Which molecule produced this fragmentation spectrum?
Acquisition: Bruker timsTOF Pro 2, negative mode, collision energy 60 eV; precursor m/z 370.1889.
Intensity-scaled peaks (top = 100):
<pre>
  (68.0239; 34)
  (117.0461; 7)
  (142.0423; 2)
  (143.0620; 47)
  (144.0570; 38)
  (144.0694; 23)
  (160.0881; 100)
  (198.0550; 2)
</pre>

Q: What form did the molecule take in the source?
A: [M+HCOO]-
Q: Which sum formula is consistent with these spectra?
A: C18H23N5O
Q: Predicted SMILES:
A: CC(NC(=O)NC(C1CC1)C1CC1)c1cccc(-n2cncn2)c1
Q: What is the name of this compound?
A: 3-(dicyclopropylmethyl)-1-{1-[3-(1H-1,2,4-triazol-1-yl)phenyl]ethyl}urea
